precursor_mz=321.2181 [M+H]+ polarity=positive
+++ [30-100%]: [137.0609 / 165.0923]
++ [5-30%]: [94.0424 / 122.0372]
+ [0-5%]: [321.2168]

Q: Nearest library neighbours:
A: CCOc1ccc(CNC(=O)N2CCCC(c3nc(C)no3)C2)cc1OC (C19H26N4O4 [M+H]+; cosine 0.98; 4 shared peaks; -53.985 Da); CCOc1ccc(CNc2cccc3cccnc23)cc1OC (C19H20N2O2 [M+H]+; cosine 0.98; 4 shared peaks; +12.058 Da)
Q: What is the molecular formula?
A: C18H28N2O3
Q: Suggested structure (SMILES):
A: CCOc1ccc(CNCC2CN(C3CC3)CCO2)cc1OC
Q: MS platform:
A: Bruker timsTOF Pro 2
Q: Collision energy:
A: 20/40/60 eV combined
Q: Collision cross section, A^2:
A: 182.9
